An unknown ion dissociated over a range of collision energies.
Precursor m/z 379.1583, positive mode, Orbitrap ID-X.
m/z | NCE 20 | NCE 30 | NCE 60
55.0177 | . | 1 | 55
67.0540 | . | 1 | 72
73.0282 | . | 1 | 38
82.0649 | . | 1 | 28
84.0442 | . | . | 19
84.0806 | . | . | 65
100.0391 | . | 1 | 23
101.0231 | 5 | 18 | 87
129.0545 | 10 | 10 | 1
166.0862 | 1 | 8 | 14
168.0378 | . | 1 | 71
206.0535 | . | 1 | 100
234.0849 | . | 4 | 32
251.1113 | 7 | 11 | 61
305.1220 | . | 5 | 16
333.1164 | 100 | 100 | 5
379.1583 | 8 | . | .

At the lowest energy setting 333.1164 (C13H16F3N4O3+) is the base peak; at the highest, 206.0535 (C7H7F3N3O+) is.
1. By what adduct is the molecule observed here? [M+H]+
2. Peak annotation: 333.1164 C13H16F3N4O3+; 305.1220 C12H16F3N4O2+; 251.1113 C9H14F3N4O+; 234.0849 C9H11F3N3O+; 206.0535 C7H7F3N3O+; 168.0378 C4H5F3N3O+; 166.0862 C9H12NO2+; 129.0545 C6H9O3+
3. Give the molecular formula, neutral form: C15H21F3N4O4
4. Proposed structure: CCOC(=O)CCC(=O)N1CCC(n2nc(C(F)(F)F)n(C)c2=O)CC1
